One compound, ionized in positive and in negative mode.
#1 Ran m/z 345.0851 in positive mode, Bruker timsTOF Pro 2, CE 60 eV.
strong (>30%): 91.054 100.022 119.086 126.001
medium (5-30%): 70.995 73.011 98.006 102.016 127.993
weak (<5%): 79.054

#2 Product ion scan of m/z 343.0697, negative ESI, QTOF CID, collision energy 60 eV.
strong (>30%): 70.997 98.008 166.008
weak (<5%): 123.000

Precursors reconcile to 344.0778 from 345.0851 as [M+H]+, 344.0770 from 343.0697 as [M-H]-.
formula: C16H16N4OS2
fragments: from the [M-H]- precursor, 166.008 C6H4N3OS-, 98.008 C4H4NS-
smiles: Cc1ncsc1C(=O)Nc1nnc(C(C)(C)c2ccccc2)s1
